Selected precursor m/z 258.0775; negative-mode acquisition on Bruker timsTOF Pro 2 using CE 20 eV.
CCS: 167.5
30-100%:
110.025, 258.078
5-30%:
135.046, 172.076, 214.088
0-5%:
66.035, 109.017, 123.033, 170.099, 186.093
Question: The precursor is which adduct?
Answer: [M-H]-
Question: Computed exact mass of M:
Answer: 259.0845
Question: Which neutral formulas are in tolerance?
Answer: C14H13NO4 (+1.2 ppm), C8H14N5O3P (+5.2 ppm), C7H18FN3O2S2 (+9.0 ppm); 22 CHNOPSFCl formulas within 10 ppm
Question: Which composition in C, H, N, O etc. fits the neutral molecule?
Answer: C14H13NO4
Question: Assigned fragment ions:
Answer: 214.088 C13H12NO2-; 135.046 C8H7O2-; 123.033 C6H5NO2-; 110.025 C5H4NO2-
Question: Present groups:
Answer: carboxylic acid, amide, benzene ring, furan
Question: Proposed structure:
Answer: O=C(O)c1ccc(CCNC(=O)c2ccco2)cc1
